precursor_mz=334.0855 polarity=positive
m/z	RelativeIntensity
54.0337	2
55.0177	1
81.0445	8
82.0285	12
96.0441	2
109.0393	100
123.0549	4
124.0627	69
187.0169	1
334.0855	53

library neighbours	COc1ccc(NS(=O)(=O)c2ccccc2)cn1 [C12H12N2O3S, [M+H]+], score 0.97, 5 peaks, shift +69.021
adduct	[M+H]+
formula	C15H15N3O4S
fragments	124.0627 C6H8N2O+, 123.0549 C6H7N2O+, 109.0393 C5H5N2O+, 81.0445 C4H5N2+
smiles	COc1ccc(NS(=O)(=O)c2ccc3c(c2)CC(=O)N3C)cn1
instrument	Orbitrap ID-X
collision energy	NCE 20/45/60 merged
